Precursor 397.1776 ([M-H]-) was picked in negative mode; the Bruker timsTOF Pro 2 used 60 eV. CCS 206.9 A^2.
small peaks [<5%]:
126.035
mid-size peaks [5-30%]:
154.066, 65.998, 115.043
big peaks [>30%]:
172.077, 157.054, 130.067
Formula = C22H26N2O5
Fragments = 172.077 C11H10NO-, 157.054 C10H7NO-, 154.066 C11H8N-, 130.067 C9H8N-, 65.998 C3NO-
Groups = carboxylic acid, amide, benzene ring, pyrrolidine
Smiles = C1CC2(CCO1)CC(CC(=O)O)N(C(=O)c1cc(-c3ccc(CC)cc3)on1)C2
